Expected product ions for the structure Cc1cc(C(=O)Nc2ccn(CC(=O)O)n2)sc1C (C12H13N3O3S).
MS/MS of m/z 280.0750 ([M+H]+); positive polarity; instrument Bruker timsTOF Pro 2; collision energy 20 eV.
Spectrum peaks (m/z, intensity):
mass | Height %
113.0423 | 100
115.0382 | 6
122.0354 | 23
139.0215 | 14
168.0408 | 36
234.0705 | 6
262.0654 | 27
280.0756 | 59
CCS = 165.5
